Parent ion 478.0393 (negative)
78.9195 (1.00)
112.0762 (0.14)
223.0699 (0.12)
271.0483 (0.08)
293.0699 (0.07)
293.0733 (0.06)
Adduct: [M+HCOO]-
Formula: C17H16BrF4N3O
Fragments: 293.0699 C15H9F4N2-, 112.0762 C6H10NO-, 78.9195 Br-
Diagnostic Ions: 78.9195 = bromide
Groups: amide, benzene ring, pyridine, piperidine, trifluoromethyl, aryl fluoride, aryl bromide
Smiles: CC(=O)NC1CCN(c2cc(C(F)(F)F)nc3c(F)cc(Br)cc23)CC1
Instrument: Bruker timsTOF Pro 2
Collision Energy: 40 eV
Ccs: 197.8
